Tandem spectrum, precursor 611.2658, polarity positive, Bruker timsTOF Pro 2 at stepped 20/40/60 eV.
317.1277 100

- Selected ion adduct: [2M+Na]+
- Give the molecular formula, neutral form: C15H19FN2O3
- DBE: 7
